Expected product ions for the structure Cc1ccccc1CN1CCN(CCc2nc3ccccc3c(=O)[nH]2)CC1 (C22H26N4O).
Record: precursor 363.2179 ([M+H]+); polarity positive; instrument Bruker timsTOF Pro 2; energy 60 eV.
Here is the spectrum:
105.0706 100
79.0554 6
103.0551 6
77.0397 5
203.1551 3
160.1129 3
119.0865 3
158.0969 2
CCS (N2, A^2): 195.2
